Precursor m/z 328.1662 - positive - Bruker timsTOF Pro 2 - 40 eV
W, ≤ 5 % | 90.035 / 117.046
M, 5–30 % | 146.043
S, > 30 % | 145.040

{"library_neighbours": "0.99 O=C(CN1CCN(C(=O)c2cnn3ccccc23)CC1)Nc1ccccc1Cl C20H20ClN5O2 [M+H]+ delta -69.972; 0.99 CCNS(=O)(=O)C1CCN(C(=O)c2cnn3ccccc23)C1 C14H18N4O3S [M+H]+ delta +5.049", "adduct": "[M+H]+", "formula": "C18H21N3O3", "fragments": "145.040 C8H5N2O+; 117.046 C7H5N2+", "groups": "ester, amide, methoxy, pyridine, pyrrolidine, pyrazole", "name": "methyl (3aS,7aS)-2-{pyrazolo[1,5-a]pyridine-3-carbonyl}-octahydro-1H-isoindole-3a-carboxylate", "smiles": "c1cccn2ncc(C(=O)N3CC4CCCCC4(C(=O)OC)C3)c12"}
